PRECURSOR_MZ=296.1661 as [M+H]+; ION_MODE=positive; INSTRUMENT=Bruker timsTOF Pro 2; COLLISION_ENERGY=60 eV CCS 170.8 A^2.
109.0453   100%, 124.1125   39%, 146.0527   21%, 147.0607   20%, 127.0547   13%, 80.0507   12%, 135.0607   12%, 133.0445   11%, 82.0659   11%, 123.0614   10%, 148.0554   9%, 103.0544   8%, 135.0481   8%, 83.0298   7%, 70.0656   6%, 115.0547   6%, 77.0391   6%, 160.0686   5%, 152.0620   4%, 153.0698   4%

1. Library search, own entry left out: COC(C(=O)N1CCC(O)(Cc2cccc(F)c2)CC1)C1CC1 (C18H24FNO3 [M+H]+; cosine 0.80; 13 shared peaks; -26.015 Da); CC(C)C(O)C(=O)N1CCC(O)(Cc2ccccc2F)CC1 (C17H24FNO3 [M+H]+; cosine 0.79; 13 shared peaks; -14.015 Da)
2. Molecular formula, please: C16H22FNO3
3. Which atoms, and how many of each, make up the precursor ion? C16H23FNO3+
4. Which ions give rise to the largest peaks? 146.0527 C10H7F+; 124.1125 C8H14N+; 109.0453 C7H6F+
5. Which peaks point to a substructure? 109.0453 = fluorobenzyl
6. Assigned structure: CC(C)(O)C(=O)N1CCC(O)(Cc2cccc(F)c2)CC1
7. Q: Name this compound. 1-{4-[(3-fluorophenyl)methyl]-4-hydroxypiperidin-1-yl}-2-hydroxy-2-methylpropan-1-one
